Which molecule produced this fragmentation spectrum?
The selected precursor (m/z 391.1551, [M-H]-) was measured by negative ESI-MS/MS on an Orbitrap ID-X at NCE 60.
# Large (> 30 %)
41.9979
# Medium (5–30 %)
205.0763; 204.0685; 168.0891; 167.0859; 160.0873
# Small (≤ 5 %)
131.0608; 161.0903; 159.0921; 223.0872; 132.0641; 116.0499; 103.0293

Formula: C25H20N4O
Smiles: O=C(NCCc1c[nH]c2ccccc12)c1cc(-c2cccnc2)nc2ccccc12
